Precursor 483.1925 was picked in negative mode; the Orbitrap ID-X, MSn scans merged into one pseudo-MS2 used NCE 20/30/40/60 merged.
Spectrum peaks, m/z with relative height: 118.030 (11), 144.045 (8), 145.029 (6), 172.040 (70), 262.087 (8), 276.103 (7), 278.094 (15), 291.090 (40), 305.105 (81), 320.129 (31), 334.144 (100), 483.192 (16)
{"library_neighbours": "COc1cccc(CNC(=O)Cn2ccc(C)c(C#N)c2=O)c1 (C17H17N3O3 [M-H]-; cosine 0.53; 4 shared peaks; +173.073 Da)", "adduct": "[M-H]-", "formula": "C29H28N2O5", "fragments": "334.144 C21H20NO3-, 320.129 C20H18NO3-, 305.105 C19H15NO3-, 291.090 C18H13NO3-, 118.030 C7H4NO-", "smiles": "CCOc1ccc2c(c1)c(=O)c(C(=O)c1ccc(CC)cc1)cn2CC(=O)Nc1ccccc1OC"}
